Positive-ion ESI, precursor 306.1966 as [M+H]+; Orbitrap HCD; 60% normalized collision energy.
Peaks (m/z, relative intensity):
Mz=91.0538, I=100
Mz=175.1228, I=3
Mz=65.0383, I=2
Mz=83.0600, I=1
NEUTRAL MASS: 305.1892
CANDIDATE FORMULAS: C20H23N3 (+0.4 ppm), C12H24F5N3 (+0.9 ppm), C10H21F2N9 (+1.7 ppm), C12H27N5O2S (+2.5 ppm); 6 CHNOPSFCl formulas within 5 ppm
FORMULA: C20H23N3
PRECURSOR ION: C20H24N3+
FRAGMENTS: 91.0538 C7H7+
SMILES: N#CCC1CN(Cc2ccccc2)CCN1Cc1ccccc1
NAME: (S)-2-(1,4-Dibenzylpiperazin-2-yl)acetonitrile
